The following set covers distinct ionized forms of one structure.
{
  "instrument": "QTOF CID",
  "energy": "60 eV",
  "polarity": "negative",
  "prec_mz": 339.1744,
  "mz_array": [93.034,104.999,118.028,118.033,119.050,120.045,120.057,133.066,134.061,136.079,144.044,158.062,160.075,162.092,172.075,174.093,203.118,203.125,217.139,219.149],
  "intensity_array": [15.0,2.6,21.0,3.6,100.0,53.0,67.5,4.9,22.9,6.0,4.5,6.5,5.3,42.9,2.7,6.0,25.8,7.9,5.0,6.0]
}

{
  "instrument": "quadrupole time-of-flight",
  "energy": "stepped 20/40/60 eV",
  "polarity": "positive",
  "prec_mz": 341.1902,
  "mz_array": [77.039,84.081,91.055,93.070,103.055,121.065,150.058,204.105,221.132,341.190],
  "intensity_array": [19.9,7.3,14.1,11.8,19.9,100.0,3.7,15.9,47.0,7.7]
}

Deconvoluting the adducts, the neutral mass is 340.1817 from 339.1744 as [M-H]-, 340.1829 from 341.1902 as [M+H]+.
Question: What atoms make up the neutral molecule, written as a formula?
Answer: C17H28N2O3S
Question: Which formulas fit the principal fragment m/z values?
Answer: from the [M-H]- precursor, 203.118 C12H15N2O-, 162.092 C10H12NO-, 120.057 C8H8O-, 120.045 C7H6NO-, 119.050 C8H7O-
Question: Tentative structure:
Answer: CC(C)CS(=O)(=O)N1CCC(NC(C)c2cccc(O)c2)CC1
